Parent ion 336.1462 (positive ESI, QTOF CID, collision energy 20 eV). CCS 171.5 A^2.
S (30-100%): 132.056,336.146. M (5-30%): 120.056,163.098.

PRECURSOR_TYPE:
[M+H]+
Q: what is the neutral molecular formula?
C18H17N5O2
Peak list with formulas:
163.098 C8H11N4+; 132.056 C7H6N3+; 120.056 C6H6N3+
Can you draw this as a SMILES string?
CC(Oc1ccccc1C#N)C(=O)N(C)Cc1nnc2ccccn12
